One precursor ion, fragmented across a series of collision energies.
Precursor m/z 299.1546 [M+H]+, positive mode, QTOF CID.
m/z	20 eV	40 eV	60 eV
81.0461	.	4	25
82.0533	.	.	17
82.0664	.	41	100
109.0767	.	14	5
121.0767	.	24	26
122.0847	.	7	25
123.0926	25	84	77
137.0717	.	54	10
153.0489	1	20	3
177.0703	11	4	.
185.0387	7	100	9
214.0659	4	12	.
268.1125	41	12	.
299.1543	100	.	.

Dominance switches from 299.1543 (C13H23N4O2S+) to 82.0664 (C5H8N+) across the collision energy range.
1. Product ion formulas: 268.1125 C12H18N3O2S+, 214.0659 C8H12N3O2S+, 185.0387 C7H9N2O2S+, 177.0703 C6H13N2O2S+, 123.0926 C7H11N2+, 122.0847 C7H10N2+, 121.0767 C7H9N2+, 109.0767 C6H9N2+
2. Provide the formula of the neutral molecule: C13H22N4O2S
3. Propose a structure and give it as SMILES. CNCC1CCCN1S(=O)(=O)c1cn2c(n1)CCCC2
